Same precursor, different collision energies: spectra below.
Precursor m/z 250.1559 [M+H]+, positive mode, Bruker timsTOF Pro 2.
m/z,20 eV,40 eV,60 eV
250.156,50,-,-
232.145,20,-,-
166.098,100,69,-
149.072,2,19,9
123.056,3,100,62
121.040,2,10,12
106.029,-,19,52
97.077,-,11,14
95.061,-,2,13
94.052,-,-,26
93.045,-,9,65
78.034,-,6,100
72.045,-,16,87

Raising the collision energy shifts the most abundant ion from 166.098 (C8H12N3O+) to 78.034 (C5H4N+).
Question: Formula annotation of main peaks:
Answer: 232.145 C13H18N3O+, 166.098 C8H12N3O+, 149.072 C8H9N2O+, 123.056 C6H7N2O+, 121.040 C6H5N2O+, 106.029 C6H4NO+, 95.061 C5H7N2+, 94.052 C5H6N2+
Question: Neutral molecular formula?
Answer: C13H19N3O2
Question: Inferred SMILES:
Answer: CC(C)CC(=O)Nc1ccc(C(=O)N(C)C)cn1
